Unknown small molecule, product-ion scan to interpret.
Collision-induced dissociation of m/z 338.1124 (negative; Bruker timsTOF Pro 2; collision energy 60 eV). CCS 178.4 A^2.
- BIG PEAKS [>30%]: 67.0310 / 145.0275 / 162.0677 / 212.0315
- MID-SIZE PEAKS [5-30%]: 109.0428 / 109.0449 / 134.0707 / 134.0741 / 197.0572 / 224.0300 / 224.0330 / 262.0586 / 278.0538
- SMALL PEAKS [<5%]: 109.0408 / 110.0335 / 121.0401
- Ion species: [M-H]-
- Mass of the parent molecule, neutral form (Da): 339.1195
- Precursor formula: C16H15F3N3O2-
- What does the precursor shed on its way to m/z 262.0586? C3H8O2
- Which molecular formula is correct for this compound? C16H16F3N3O2
- How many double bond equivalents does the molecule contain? 9
- SMILES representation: O=C(NC1(c2cccc(C(F)(F)F)c2)CCOCC1)c1cc[nH]n1
